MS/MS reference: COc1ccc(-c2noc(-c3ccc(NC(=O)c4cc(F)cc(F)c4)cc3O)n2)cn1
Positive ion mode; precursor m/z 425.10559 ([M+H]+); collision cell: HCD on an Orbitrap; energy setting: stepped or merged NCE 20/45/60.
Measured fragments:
#Ion m/z | rel_int | assignment
141.01428 | 100.0 | C7H3F2O+
151.04988 | 74.1 | 
137.02305 | 62.7 | 
425.10561 | 56.3 | C21H15F2N4O4+
135.05499 | 56.0 | C7H7N2O+
276.04680 | 39.6 | 
136.02655 | 20.7 | 
150.06611 | 18.1 | C7H8N3O+
121.03912 | 9.1 | 
81.03297 | 6.2 | 
131.03023 | 5.9 | 
220.05612 | 5.4 | 
